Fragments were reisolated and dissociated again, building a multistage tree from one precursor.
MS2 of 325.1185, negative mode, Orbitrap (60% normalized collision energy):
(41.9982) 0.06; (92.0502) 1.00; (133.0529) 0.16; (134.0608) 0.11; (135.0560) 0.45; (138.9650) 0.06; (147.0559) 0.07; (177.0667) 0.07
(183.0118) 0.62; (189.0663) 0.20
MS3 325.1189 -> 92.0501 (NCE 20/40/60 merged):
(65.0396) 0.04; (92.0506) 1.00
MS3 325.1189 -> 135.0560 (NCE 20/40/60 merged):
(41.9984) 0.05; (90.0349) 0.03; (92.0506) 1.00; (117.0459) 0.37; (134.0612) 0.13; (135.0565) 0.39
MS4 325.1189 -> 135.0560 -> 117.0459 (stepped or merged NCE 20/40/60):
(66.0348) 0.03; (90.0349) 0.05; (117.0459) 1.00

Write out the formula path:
C18H17N2O4- -(C12H11NO4)-> C6H6N-
C18H17N2O4- -(C11H10O3)-> C7H7N2O- -(H2O)-> C7H5N2-
Adduct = [M-H]-
Formula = C18H18N2O4
Smiles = CC(=O)Nc1ccc(C(=O)NCCc2ccc(C(=O)O)cc2)cc1
